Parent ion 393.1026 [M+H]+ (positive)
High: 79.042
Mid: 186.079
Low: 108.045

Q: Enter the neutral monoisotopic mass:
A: 392.0943
Q: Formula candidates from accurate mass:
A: C20H13F5N2O (+1.3 ppm), C19H24Cl2F2S (+2.4 ppm), C20H16N4O3S (+2.6 ppm), C10H22FN4O7PS (+5.7 ppm), C21H17N2O4P (+7.0 ppm); 187 CHNOPSFCl formulas within 10 ppm
Q: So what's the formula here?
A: C20H16N4O3S
Q: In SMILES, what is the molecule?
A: c1(S(=O)(=O)Nc2ccc(Oc3ccncc3)cc2)cnn(-c2ccccc2)c1
Q: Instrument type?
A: Bruker timsTOF Pro 2
Q: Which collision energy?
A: 60 eV
Q: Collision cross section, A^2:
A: 199.5
